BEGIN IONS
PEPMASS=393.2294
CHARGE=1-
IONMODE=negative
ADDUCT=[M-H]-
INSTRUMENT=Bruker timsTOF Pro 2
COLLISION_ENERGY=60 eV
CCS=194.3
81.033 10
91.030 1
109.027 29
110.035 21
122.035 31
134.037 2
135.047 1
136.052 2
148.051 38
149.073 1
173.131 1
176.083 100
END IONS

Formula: C23H30N4O2
Name: 1-(3-methylphenyl)-N-[1-(3-oxo-3,4-dihydropyrazin-2-yl)piperidin-3-yl]cyclohexane-1-carboxamide
Smiles: Cc1cccc(C2(C(=O)NC3CCCN(c4ncc[nH]c4=O)C3)CCCCC2)c1
